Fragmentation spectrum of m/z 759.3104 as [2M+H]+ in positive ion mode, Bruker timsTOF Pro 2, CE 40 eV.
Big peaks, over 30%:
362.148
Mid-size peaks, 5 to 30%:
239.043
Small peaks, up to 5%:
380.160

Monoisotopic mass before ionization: 379.1508
Predicted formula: C19H20F3N3O2
Top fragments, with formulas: 362.148 C19H19F3N3O+, 239.043 C11H6F3N2O+
Annotation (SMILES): O=C(c1ccc(-n2ccc(C(F)(F)F)n2)cc1)N1CCCC(O)(C2CC2)C1
